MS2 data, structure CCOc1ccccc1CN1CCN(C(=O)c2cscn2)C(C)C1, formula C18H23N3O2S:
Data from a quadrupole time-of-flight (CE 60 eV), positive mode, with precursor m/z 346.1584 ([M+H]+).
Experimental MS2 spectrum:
strong (>30%): 91.055 [C7H7+]
medium (5-30%): 77.040 [C6H5+] 79.055 [C6H7+] 107.050 [C7H7O+] 107.086 [C8H11+] 135.082 [C9H11O+]
weak (<5%): 105.071 [C8H9+] 115.055 [C9H7+] 117.070 [C9H9+]
CCS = 181.9
